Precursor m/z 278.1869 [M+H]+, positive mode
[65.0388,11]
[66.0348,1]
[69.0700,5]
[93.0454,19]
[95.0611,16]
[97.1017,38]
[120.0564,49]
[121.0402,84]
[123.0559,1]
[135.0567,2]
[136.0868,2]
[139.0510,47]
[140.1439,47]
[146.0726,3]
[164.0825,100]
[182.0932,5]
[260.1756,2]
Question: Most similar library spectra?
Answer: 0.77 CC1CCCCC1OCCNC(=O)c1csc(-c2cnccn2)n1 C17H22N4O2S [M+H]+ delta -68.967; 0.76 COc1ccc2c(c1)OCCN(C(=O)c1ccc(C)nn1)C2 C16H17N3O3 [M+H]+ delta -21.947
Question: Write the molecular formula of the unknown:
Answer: C15H23N3O2
Question: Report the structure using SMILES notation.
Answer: Cc1ccc(C(=O)N(CCO)CC2CCCCC2)nn1
Question: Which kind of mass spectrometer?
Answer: Bruker timsTOF Pro 2
Question: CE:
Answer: 40 eV
Question: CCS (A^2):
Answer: 169.9
